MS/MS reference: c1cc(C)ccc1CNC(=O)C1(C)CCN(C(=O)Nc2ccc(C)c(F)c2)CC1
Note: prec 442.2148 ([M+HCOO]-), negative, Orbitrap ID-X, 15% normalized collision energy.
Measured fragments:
44.025 3
44.998 13
245.165 75 C15H21N2O-
396.209 100 C23H27FN3O2-
